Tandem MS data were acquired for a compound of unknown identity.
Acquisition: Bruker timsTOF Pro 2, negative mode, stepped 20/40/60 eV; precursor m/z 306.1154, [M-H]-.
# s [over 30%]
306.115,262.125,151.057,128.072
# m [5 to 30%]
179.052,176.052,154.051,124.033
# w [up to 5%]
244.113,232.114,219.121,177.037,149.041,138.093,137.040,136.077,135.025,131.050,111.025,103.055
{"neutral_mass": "307.1220", "precursor_ion": "C16H17FNO4-", "fragments": "262.125 C15H17FNO2-, 151.057 C9H8FO-, 128.072 C6H10NO2-", "formula": "C16H18FNO4", "smiles": "O=C(NC(CC1CC1)C(=O)O)C1COc2cc(F)ccc2C1"}
